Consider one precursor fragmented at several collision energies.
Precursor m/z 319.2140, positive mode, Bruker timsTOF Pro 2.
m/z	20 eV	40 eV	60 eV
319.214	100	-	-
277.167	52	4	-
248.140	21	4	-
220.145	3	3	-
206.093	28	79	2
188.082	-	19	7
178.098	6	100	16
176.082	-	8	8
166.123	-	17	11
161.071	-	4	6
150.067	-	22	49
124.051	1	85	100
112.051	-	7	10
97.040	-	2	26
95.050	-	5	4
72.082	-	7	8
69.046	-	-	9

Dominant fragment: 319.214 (C17H27N4O2+) at low energy, 124.051 (C5H6N3O+) at high energy.
{"adduct": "[M+H]+", "fragments": "277.167 C14H21N4O2+; 248.140 C13H18N3O2+; 206.093 C10H12N3O2+; 188.082 C10H10N3O+; 178.098 C9H12N3O+; 166.123 C10H16NO+; 150.067 C7H8N3O+; 124.051 C5H6N3O+", "formula": "C17H26N4O2", "smiles": "CC(C)Oc1nccnc1N1CCC(C(=O)N2CCCC2)CC1"}
